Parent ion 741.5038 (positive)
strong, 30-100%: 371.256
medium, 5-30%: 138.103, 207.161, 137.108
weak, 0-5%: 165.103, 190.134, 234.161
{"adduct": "[2M+H]+", "formula": "C20H30N6O", "fragments": "371.256 C20H31N6O+; 207.161 C11H19N4+; 138.103 C7H12N3+", "smiles": "CCn1nc(C)c(CC(=O)N2CCCC2c2nnc3n2CCCCC3)c1C", "instrument": "Bruker timsTOF Pro 2", "collision_energy": "20/40/60 eV combined", "ccs": "267.0"}
